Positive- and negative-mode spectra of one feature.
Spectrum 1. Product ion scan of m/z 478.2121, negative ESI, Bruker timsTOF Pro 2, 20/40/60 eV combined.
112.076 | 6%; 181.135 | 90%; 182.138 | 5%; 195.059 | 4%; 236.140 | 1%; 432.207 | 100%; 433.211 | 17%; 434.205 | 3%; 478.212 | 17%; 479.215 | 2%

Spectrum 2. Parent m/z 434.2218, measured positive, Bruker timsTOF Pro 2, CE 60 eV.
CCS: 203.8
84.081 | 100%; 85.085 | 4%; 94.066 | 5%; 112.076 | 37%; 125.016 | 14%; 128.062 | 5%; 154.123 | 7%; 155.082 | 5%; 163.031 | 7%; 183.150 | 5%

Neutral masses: 433.2139 from 478.2121 as [M+HCOO]-, 433.2145 from 434.2218 as [M+H]+.
FORMULA	C23H32ClN3O3
FRAGMENTS	from the [M+H]+ precursor, 163.031 C10H8Cl+, 154.123 C9H16NO+, 125.016 C7H6Cl+, 112.076 C6H10NO+, 84.081 C5H10N+
SMILES	C(=O)(NCC1CC1)C1CCCN(C(=O)NCC2(c3cccc(Cl)c3)CCOCC2)C1
